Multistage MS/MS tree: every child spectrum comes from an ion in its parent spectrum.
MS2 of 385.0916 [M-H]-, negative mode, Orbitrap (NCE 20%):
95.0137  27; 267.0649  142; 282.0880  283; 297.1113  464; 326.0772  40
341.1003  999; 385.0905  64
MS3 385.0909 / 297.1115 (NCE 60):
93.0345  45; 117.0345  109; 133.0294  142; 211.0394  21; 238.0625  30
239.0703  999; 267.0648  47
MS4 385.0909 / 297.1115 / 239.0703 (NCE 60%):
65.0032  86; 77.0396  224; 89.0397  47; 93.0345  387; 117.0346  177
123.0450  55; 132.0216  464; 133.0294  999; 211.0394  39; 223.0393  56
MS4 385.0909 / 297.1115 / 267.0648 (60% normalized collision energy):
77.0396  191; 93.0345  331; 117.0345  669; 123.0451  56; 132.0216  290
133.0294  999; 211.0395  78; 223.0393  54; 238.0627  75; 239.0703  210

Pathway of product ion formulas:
C20H17O8-, minus C2O4 gives C18H17O4-, minus C3H6O gives C15H11O3-
C20H17O8-, minus C2O4 gives C18H17O4-, minus C2H6 gives C16H11O4-
1. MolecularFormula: C20H18O8
2. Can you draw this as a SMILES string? C1(CC(=O)O)OC(=O)C=C1c1cc(OC)c(-c2ccc(O)cc2)c(O)c1OC
